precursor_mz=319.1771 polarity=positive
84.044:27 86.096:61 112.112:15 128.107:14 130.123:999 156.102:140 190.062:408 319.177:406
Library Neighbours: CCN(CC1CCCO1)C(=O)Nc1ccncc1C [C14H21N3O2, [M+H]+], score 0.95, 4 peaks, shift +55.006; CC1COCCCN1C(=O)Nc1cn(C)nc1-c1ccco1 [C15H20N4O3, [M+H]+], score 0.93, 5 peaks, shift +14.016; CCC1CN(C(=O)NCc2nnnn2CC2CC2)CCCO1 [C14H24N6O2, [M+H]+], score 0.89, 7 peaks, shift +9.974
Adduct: [M+H]+
Formula: C16H22N4O3
Smiles: CCC1CN(C(=O)Nc2cn(C)nc2-c2ccco2)CCCO1
Instrument: Bruker timsTOF Pro 2
Collision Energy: 20 eV
Ccs: 173.4
